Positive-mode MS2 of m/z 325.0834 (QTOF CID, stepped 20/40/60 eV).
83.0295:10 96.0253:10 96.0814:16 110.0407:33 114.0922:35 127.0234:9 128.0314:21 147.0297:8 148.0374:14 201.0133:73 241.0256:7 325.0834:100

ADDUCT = [M+H]+
NEUTRAL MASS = 324.0755
CANDIDATE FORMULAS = C12H15F3N2O3S (+1.8 ppm), C9H14ClFN6O4 (+3.7 ppm), C10H12F4N6S (-5.9 ppm); 86 CHNOPSFCl formulas within 10 ppm
FORMULA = C12H15F3N2O3S
FRAGMENTS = 241.0256 C7H8F3N2O2S+; 201.0133 C7H6FN2O2S+; 148.0374 C6H5F3N+; 114.0922 C6H12NO+; 96.0814 C6H10N+
GROUPS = alcohol; sulfonamide; pyridine; trifluoromethyl
SMILES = O=S(=O)(c1cccnc1C(F)(F)F)N(C)CC1(O)CCC1
